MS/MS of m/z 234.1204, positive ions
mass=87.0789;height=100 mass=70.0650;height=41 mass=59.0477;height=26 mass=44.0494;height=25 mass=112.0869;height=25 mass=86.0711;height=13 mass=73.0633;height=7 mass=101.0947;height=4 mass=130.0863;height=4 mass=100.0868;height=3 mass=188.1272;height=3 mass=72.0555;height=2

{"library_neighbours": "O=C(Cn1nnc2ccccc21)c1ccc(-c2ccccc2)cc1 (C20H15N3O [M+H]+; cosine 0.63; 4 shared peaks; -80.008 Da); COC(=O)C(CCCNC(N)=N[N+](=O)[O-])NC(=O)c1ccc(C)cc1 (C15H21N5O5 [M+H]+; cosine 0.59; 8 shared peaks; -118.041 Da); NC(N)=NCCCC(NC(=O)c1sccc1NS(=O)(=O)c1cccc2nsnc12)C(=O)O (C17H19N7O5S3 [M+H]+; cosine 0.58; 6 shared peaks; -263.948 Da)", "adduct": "[M+H]+", "neutral_mass": "233.1124", "formula": "C7H15N5O4", "fragments": "112.0869 C5H10N3+, 101.0947 C4H11N3+, 87.0789 C3H9N3+, 86.0711 C3H8N3+, 73.0633 C2H7N3+, 70.0650 C4H8N+, 59.0477 CH5N3+, 44.0494 C2H6N+", "name": "methyl (2S)-2-amino-5-[(N-nitrocarbamimidoyl)amino]pentanoate", "smiles": "COC(=O)C(N)CCCN=C(N)N[N+](=O)[O-]", "instrument": "Orbitrap ID-X", "collision_energy": "NCE 30"}
